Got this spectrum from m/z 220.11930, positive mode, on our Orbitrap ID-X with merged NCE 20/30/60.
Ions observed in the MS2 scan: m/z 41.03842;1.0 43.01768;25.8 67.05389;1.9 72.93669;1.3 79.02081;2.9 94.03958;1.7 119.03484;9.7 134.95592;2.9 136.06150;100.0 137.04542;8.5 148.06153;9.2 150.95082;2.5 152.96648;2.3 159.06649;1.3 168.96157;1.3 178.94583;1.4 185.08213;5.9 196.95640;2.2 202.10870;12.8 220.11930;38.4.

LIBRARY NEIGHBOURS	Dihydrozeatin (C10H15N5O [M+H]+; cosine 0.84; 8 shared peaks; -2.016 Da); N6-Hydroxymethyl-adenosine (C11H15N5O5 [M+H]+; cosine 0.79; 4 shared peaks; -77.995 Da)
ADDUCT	[M+H]+
CANDIDATE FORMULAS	C10H13N5O (+0.1 ppm), C10H21NS2 (+2.2 ppm)
FORMULA	C10H13N5O
FRAGMENTS	202.10870 C10H12N5+, 136.06150 C5H6N5+, 119.03484 C5H3N4+
CLASS	Imidazopyrimidines
NP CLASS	Alkaloids; Pseudoalkaloids
NAME	trans-Zeatin
SMILES	CC(=CCNc1ncnc2nc[nH]c12)CO
REPORTED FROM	Zea mays, Solanum lycopersicum, Arabidopsis thaliana, Agrobacterium tumefaciens and others
